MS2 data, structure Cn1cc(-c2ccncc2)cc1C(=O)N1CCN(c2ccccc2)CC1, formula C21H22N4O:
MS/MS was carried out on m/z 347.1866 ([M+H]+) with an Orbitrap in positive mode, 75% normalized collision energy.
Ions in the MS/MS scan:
157.076 <100%> (C10H9N2+)
158.084 <64%> (C10H10N2+)
159.092 <39%> (C10H11N2+)
185.071 <33%> (C11H9N2O+)
171.092 <32%> (C11H11N2+)
214.098 <24%> (C12H12N3O+)
228.114 <13%> (C13H14N3O+)
104.050 <13%> (C7H6N+)
226.098 <13%> (C13H12N3O+)
118.065 <12%> (C8H8N+)
130.065 <12%> (C9H8N+)
142.053 <10%> (C9H6N2+)
187.087 <9%> (C11H11N2O+)
172.100 <9%> (C11H12N2+)
119.073 <8%> (C8H9N+)
117.057 <7%> (C8H7N+)
185.108 <6%>
144.068 <6%> (C9H8N2+)
201.103 <5%>
